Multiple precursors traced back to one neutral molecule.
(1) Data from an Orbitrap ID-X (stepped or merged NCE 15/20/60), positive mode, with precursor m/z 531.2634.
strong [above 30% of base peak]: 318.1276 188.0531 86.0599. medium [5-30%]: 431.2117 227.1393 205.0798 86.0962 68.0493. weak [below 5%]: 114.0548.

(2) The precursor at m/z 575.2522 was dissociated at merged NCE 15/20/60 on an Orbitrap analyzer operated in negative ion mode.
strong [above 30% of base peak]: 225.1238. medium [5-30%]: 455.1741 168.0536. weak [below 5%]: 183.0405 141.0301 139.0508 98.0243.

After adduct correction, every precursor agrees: 530.2561 from 531.2634 as [M+H]+; 530.2540 from 575.2522 as [M+HCOO]-.
Which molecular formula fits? C27H38N4O5S. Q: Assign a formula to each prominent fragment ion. from the [M+HCOO]- precursor, 225.1238 C11H17N2O3-; 168.0536 C7H8N2O3-; 139.0508 C6H7N2O2-; 98.0243 C4H4NO2-. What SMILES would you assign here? Cc1ncsc1-c1ccc(CNC(=O)C2CC(O)CN2C(=O)C(NC(=O)OC(C)(C)C)C(C)(C)C)cc1. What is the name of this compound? (S,R,S)-AHPC-Boc.
